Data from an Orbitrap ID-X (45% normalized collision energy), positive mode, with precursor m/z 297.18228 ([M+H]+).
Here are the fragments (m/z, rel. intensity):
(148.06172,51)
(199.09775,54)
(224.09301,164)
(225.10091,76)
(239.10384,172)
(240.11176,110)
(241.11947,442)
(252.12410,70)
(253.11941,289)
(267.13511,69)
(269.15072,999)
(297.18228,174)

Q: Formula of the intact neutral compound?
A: C16H20N6
Q: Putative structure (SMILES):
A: CCN(CC)c1nc(Nc2ccccc2)c2cnn(C)c2n1
